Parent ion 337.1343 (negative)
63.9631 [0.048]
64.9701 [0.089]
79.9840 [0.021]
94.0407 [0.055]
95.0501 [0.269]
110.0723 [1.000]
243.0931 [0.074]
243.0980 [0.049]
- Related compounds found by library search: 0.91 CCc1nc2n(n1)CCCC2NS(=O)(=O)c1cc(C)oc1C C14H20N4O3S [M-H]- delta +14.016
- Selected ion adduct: [M-H]-
- MolecularFormula: C15H22N4O3S
- Which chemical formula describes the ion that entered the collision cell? C15H21N4O3S-
- In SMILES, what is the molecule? Cc1cc(S(=O)(=O)NC2CCCn3nc(C(C)C)nc32)c(C)o1
- MS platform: Bruker timsTOF Pro 2
- Collision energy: 40 eV
- CCS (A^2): 181.4
